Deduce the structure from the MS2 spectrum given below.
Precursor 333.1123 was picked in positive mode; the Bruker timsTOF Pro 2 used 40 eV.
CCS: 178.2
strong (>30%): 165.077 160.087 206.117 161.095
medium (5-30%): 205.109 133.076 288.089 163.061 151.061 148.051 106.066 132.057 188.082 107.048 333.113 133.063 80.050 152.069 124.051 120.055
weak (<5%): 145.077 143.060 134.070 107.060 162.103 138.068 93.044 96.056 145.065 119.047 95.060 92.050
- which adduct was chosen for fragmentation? [M+H]+
- Neutral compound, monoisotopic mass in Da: 332.1040
- Calculated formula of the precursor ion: C16H18ClN4O2+
- Fragment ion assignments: 288.089 C15H15ClN3O+; 205.109 C10H13N4O+; 165.077 C7H9N4O+; 163.061 C7H7N4O+; 161.095 C11H13O+; 160.087 C9H10N3+; 151.061 C6H7N4O+; 133.076 C8H9N2+
- Interpret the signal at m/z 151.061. C6H7N4O+
- Loss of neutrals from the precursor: CH3NO (formamide (or NH3 + CO)) to 288.089
- Molecular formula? C16H17ClN4O2
- Anyone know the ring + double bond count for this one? 10
- Key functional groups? amide, aniline nitrogen, benzene ring, piperidine, aryl chloride
- Connectivity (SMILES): NC(=O)c1cncc(N2CCC(Oc3ccccc3Cl)CC2)n1
